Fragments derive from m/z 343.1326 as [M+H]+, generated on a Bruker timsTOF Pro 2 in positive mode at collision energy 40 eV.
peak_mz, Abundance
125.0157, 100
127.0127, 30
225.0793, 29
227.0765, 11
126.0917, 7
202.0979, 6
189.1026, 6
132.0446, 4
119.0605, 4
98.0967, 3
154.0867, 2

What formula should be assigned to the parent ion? C18H20ClN4O+
Write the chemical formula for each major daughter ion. 225.0793 C11H14ClN2O+, 202.0979 C11H12N3O+, 125.0157 C7H6Cl+
The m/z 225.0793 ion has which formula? C11H14ClN2O+
Which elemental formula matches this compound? C18H19ClN4O
Total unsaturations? 11
Putative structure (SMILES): O=C(NCCCn1cnc2ccccc21)NCc1ccc(Cl)cc1
